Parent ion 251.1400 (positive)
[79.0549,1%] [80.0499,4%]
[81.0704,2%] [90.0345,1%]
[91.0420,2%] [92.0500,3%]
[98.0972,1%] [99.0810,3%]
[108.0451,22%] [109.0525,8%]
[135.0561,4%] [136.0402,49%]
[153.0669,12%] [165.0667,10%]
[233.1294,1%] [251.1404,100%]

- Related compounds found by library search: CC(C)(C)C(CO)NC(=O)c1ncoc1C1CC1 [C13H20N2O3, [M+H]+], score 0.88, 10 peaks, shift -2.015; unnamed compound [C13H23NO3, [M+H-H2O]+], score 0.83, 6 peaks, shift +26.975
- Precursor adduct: [M+H]+
- Neutral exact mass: 250.1317
- Candidate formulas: C10H19FN2O4 (-0.6 ppm), C11H23O4P (-2.7 ppm), C13H18N2O3 (+3.9 ppm), C13H18F4 (-7.0 ppm); 10 CHNOPSFCl formulas within 10 ppm
- Empirical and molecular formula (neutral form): C13H18N2O3
- Main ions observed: 165.0667 C8H9N2O2+, 153.0669 C7H9N2O2+, 136.0402 C7H6NO2+, 109.0525 C6H7NO+, 108.0451 C6H6NO+
- Any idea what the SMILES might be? Cc1cc(C(=O)NCC2CCCOC2)cc(O)n1
- Which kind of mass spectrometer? Bruker timsTOF Pro 2
- Energy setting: stepped 20/40/60 eV
- Collision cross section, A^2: 163.0
